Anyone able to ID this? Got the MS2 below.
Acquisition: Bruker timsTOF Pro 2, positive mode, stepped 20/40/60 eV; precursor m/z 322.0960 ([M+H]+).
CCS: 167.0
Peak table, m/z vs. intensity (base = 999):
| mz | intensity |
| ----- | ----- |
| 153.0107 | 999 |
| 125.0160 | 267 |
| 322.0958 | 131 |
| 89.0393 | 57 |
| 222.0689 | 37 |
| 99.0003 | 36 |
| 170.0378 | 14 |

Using [M+H]+, the arithmetic 322.0960 - 1.0073 gives 321.0887 Da for M.
Accurate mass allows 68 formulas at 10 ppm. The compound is C15H16ClN3O3 (+2.2 ppm, 9 rings plus double bonds).
Proposed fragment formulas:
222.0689 C12H13ClNO+, loss of C3H4N2O2
153.0107 C8H6ClO+, loss of C7H11N3O2
125.0160 C7H6Cl+, loss of C8H11N3O3; chlorobenzyl
89.0393 C7H5+, loss of C8H12ClN3O3
Matched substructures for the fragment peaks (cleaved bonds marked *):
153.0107 *C(=O)c1ccc(C)cc1Cl
125.0160 *c1ccc(C)cc1Cl
89.0393 *c1ccc(C)cc1*
Best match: 2-chloro-4-methyl-N-[(3S,4S)-4-(1H-pyrazol-4-yloxy)oxolan-3-yl]benzamide (C15H16ClN3O3), SMILES c1(C)ccc(C(=O)NC2COCC2Oc2cn[nH]c2)c(Cl)c1
